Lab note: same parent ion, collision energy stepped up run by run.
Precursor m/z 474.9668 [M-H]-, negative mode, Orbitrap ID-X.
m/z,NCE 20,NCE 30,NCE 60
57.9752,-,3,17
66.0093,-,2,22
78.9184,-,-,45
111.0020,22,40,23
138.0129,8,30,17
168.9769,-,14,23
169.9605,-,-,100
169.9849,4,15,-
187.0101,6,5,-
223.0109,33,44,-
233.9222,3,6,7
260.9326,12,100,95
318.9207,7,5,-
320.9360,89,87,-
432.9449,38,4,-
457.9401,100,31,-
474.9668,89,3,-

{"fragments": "457.9401 C14H13BrN5O2S3-; 320.9360 C9H10BrN2O2S2-; 169.9849 C5H4N3S2-; 138.0129 C5H4N3S-; 111.0020 C4H3N2S-; 78.9184 Br-", "formula": "C14H17BrN6O2S3", "class": "Benzene and substituted derivatives / Benzenesulfonamides", "smiles": "NC(N)=Nc1nc(CSCCN=CNS(=O)(=O)c2ccc(Br)cc2)cs1", "name": "Ebrotidine"}
